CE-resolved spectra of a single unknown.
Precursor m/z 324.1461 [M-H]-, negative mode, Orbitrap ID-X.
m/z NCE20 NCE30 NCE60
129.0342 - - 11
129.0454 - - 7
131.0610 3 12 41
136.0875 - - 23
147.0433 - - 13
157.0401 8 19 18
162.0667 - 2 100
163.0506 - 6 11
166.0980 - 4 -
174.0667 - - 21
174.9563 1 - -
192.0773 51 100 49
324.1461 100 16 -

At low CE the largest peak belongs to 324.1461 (C17H18N5O2-); by high CE, 162.0667 (C8H8N3O-) is largest.
FRAGMENTS: 192.0773 C9H10N3O2-, 174.0667 C9H8N3O-, 163.0506 C8H7N2O2-, 162.0667 C8H8N3O-, 157.0401 C9H5N2O-, 147.0433 C7H5N3O-, 136.0875 C7H10N3-, 131.0610 C8H7N2-
FORMULA: C17H19N5O2
SMILES: O=C(Cc1ccc2cn[nH]c2c1)Nc1cc(C2CCOCC2)[nH]n1
